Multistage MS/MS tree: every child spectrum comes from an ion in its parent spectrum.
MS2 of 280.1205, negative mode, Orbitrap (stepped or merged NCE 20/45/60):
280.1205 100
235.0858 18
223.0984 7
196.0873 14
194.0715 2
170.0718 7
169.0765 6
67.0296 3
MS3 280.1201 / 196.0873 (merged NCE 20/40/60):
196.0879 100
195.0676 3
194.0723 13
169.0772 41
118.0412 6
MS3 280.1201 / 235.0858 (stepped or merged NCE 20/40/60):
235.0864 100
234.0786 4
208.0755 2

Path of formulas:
C15H14N5O-, minus C2H5O gives C13H9N5-
{"adduct": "[M-H]-", "formula": "C15H15N5O", "smiles": "OCCn1cc(Nc2ccnc(-c3ccccc3)n2)cn1"}
